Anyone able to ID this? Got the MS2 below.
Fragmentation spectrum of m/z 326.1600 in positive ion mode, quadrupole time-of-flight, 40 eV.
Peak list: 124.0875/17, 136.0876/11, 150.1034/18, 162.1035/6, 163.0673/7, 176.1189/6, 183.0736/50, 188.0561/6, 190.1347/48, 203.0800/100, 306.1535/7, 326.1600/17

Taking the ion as [M+H]+, the neutral mass is 326.1600 - 1.0073 = 325.1527 Da.
29 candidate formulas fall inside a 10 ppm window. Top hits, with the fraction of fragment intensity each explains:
C14H25F2NO3S +1.2 ppm, 61%
C10H24FN7S2 +2.6 ppm, 83%
C10H24N5O5P +3.7 ppm, 80%
C15H18F3N5 +4.0 ppm, 100%
C9H20FN7O5 +5.3 ppm, 85%
Consensus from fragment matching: C15H18F3N5 (+4.0 ppm error, RDBE 8).
Here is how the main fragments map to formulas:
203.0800 C9H10F3N2+, loss of C6H9N3
190.1347 C11H16N3+, loss of C4H3F3N2
183.0736 C9H9F2N2+, loss of C6H10FN3
150.1034 C8H12N3+, loss of C7H7F3N2
124.0875 C6H10N3+, loss of C9H9F3N2
Pieces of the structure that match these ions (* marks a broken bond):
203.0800 *CCCC(C*)c1ncc(C(F)(F)F)[nH]1
190.1347 *C1CCCN(c2ncc(C)c(C)n2)C1
124.0875 *N(*)c1ncc(C)c(C)n1
Structure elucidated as Cc1cnc(N2CCCC(c3ncc(C(F)(F)F)[nH]3)C2)nc1C; its formula is C15H18F3N5.
